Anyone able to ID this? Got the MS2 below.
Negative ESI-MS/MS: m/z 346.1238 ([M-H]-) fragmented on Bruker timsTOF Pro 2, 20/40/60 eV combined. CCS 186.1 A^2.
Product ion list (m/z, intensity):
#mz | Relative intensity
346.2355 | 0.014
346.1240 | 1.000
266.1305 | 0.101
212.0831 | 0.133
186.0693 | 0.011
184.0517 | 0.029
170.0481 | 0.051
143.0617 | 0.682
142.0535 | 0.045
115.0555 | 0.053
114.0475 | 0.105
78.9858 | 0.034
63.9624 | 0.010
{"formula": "C17H21N3O3S", "rdbe": "9", "smiles": "CS(=O)(=O)C1CCCC(NC(=O)c2c[nH]nc2-c2ccccc2)C1"}
